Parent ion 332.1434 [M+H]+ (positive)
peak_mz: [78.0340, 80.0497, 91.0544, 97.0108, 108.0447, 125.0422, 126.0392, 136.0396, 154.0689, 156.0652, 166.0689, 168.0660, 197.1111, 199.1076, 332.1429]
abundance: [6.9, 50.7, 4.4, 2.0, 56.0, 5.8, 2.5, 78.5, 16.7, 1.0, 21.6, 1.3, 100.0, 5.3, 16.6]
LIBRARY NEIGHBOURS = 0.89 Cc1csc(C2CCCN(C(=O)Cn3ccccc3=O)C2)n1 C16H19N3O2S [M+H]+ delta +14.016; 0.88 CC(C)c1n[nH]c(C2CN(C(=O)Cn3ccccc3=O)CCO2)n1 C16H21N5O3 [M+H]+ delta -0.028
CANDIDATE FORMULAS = C9H23ClFN7OS (+1.2 ppm), C17H21N3O2S (+2.0 ppm), C14H25ClF3NS (+3.9 ppm), C9H17F4N7O2 (-5.6 ppm); 53 CHNOPSFCl formulas within 10 ppm
FORMULA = C17H21N3O2S
FRAGMENTS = 197.1111 C10H17N2S+, 136.0396 C7H6NO2+, 108.0447 C6H6NO+
GROUPS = amide; pyridine; thiazole
SMILES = Cc1nc2c(s1)CCCC2CN(C)C(=O)Cn1ccccc1=O
INSTRUMENT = Bruker timsTOF Pro 2
COLLISION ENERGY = stepped 20/40/60 eV
CCS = 170.1
